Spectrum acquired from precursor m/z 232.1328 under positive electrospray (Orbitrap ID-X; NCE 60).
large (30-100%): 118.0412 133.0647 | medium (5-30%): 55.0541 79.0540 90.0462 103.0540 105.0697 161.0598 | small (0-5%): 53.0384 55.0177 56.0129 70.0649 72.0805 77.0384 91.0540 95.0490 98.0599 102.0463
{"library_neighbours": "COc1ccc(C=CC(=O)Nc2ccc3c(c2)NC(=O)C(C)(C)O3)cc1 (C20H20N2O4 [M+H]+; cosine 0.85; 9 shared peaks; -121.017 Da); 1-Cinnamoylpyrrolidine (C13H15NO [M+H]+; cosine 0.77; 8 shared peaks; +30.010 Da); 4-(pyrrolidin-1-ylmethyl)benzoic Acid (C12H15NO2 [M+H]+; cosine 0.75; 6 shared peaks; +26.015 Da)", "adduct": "[M+H]+", "candidate_formulas": "C14H17NO2 (-1.8 ppm), C9H18ClN5 (+1.9 ppm), C9H17F4NO (+3.9 ppm), C7H17N7S (-4.7 ppm); 5 CHNOPSFCl formulas within 5 ppm", "formula": "C14H17NO2", "neutral_losses": "C4H9N (pyrrolidine) to 161.0598", "class": "Cinnamic acids and derivatives", "groups": "amide; methoxy; benzene ring; pyrrolidine", "name": "Piperlotine A", "smiles": "COc1ccc(C=CC(=O)N2CCCC2)cc1"}
